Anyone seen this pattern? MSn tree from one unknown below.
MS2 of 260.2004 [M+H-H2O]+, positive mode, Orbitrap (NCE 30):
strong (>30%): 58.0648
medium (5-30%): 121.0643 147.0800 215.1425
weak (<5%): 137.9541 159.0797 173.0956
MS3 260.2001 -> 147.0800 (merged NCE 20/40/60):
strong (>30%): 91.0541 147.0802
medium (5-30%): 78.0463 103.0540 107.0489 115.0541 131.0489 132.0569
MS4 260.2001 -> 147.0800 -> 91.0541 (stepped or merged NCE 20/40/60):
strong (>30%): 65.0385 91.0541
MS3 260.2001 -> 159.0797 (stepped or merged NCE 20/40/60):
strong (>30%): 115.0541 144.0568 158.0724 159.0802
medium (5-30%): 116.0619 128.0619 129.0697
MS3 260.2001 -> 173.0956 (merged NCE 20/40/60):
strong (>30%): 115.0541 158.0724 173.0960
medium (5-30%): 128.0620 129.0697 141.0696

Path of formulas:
C17H26NO+ -(C7H15N)-> C10H11O+ -(C3H4O)-> C7H7+
C17H26NO+ -(C6H15N)-> C11H11O+
C17H26NO+ -(C5H13N)-> C12H13O+
Identify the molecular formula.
C17H27NO2
Translate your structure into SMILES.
COc1ccc(C(CN(C)C)C2(O)CCCCC2)cc1
Which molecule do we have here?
venlafaxine
